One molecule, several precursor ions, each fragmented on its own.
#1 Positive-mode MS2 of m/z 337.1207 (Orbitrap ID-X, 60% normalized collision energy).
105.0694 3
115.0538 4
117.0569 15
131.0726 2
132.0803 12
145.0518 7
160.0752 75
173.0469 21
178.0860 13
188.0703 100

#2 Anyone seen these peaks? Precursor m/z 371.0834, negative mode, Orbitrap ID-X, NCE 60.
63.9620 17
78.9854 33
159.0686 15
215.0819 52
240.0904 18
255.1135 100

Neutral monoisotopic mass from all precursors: 336.1134 from 337.1207 as [M+H]+, 336.1140 from 371.0834 as [M+Cl]-.
formula	C16H20N2O4S
fragments	from the [M+Cl]- precursor, 255.1135 C15H15N2O2-, 240.0904 C14H12N2O2-, 215.0819 C12H11N2O2-, 78.9854 CH3O2S-, 63.9620 O2S-
smiles	CC1(C)C(=O)Nc2ccc(C(=O)N3CCC(S(C)(=O)=O)C3)cc21
